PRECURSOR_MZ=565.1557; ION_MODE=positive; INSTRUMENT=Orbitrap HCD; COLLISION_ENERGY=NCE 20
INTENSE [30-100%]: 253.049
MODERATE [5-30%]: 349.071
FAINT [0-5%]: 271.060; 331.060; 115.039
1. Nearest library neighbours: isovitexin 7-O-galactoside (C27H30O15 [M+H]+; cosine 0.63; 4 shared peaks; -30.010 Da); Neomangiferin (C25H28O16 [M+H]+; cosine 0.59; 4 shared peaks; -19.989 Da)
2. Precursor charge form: [M+H]+
3. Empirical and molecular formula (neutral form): C26H28O14
4. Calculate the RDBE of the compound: 13
5. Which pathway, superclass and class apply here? Polyketides > Polycyclic aromatic polyketides
6. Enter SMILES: O=C1c2ccccc2C(=O)c2c1cc(OC1OC(COC3OCC(O)C(O)C3O)C(O)C(O)C1O)c(CO)c2O
7. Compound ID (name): Lucidin-3-O-primveroside
8. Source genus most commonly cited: Rubia
